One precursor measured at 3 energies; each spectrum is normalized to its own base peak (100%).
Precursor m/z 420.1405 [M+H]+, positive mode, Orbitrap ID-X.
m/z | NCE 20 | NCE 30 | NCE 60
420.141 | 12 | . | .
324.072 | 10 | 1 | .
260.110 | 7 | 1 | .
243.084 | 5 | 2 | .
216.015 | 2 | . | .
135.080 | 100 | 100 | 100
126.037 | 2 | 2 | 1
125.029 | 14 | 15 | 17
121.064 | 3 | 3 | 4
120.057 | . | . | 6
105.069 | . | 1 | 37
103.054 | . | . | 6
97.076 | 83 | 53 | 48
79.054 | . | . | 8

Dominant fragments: 324.072 C15H18NO3S2+, 135.080 C9H11O+, 125.029 C6H7NS+, 105.069 C8H9+, 97.076 C5H9N2+. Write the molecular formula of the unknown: C20H25N3O3S2. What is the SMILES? COc1ccc(CCS(=O)(=O)NCC(c2ccsc2)n2nc(C)cc2C)cc1.
